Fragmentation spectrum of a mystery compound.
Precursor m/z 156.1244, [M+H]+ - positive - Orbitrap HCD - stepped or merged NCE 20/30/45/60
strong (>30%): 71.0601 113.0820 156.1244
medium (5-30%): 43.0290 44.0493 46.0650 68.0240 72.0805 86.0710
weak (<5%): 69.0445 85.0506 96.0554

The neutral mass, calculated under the [M+H]+ assumption, is 156.1244 - 1.0073 = 155.1171 Da.
One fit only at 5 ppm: C6H13N5 (error +0.2 ppm, ring plus double bond equivalents 3).
Taking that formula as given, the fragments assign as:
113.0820 C4H9N4+, loss of C2H5N
86.0710 C3H8N3+, loss of C3H6N2
71.0601 C3H7N2+, loss of C3H7N3
68.0240 C2H2N3+, loss of C4H12N2
44.0493 C2H6N+, loss of C4H8N4
Fragment-to-structure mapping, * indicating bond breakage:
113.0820 *C1=NC(C)N=C(N)N1
Class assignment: Triazines / Aminotriazines
Spectrum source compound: CC1N=C(N)NC(N(C)C)=N1, C6H13N5.
